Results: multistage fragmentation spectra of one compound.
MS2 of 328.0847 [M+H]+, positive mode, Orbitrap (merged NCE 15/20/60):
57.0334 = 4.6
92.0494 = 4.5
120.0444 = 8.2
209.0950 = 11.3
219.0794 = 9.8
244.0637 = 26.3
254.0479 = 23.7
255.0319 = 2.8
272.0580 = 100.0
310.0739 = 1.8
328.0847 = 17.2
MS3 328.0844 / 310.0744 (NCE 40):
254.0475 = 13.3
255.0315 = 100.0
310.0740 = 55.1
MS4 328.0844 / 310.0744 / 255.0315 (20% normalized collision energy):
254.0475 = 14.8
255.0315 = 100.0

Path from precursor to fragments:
C17H15ClN3O2+, minus H2O gives C17H13ClN3O+, minus C3H5N gives C14H8ClN2O+
{"formula": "C17H14ClN3O2", "smiles": "CCC(=O)Nc1ccccc1-c1nc2cc(Cl)ccc2[nH]c1=O"}
